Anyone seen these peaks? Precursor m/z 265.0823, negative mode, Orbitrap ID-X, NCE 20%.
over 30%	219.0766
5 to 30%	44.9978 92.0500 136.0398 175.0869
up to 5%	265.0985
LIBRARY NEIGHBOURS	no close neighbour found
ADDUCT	[M+HCOO]-
FORMULA	C11H12N2O3
FRAGMENTS	219.0766 C11H11N2O3-, 175.0869 C10H11N2O-, 136.0398 C7H6NO2-, 92.0500 C6H6N-, 44.9978 CHO2-
GROUPS	carboxylic acid, urea, benzene ring
SMILES	O=C(Nc1ccc(C(=O)O)cc1)NC1CC1
